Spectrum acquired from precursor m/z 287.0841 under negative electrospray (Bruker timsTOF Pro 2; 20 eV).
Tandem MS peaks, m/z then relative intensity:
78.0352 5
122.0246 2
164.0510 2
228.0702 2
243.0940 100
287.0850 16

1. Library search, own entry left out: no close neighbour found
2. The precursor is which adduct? [M-H]-
3. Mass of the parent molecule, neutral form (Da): 288.0910
4. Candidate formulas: C15H13FN2O3 (+1.2 ppm), C14H18ClFO3 (-5.1 ppm), C15H16N2O2S (-6.5 ppm), C13H12F4N2O (+9.7 ppm); 48 CHNOPSFCl formulas within 10 ppm
5. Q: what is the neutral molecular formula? C15H13FN2O3
6. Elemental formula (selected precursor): C15H12FN2O3-
7. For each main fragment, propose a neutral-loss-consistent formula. 243.0940 C14H12FN2O-, 78.0352 C5H4N-
8. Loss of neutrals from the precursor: CO2 (carbon dioxide) to 243.0940
9. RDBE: 10
10. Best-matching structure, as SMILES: CC(NC(=O)c1ccnc(C(=O)O)c1)c1ccc(F)cc1
11. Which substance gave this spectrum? 4-{[1-(4-fluorophenyl)ethyl]carbamoyl}pyridine-2-carboxylic acid
